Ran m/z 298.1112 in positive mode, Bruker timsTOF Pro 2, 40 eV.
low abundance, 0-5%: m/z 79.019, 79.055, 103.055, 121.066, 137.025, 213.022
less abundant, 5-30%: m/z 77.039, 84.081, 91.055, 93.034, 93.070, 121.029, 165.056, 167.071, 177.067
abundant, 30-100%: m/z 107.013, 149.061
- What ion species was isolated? [M+H]+
- What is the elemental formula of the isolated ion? C14H20NO4S+
- Assign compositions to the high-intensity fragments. 149.061 C9H9O2+; 107.013 C6H3O2+; 84.081 C5H10N+
- How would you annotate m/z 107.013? C6H3O2+
- The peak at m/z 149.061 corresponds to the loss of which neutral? C5H11NO2S
- Telltale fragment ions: 84.081 = tetrahydropyridinium (piperidine type); 77.039 = phenyl
- Based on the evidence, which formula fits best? C14H19NO4S
- Ring/double-bond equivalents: 6
- Contained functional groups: sulfonamide; benzene ring; piperidine
- Translate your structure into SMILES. O=S(=O)(c1ccc2c(c1)OCCCO2)N1CCCCC1
